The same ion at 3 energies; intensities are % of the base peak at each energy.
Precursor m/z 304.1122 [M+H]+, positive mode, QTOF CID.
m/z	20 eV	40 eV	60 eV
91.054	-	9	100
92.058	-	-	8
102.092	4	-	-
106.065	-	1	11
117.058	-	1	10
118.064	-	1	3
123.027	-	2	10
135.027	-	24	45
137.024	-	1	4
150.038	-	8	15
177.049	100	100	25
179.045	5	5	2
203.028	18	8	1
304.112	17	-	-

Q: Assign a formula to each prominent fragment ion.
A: 203.028 C10H7N2OS+, 177.049 C9H9N2S+
Q: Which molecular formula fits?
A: C15H17N3O2S
Q: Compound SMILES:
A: O=C(Nc1ncc(-c2ccccc2)s1)NC1CCOCC1
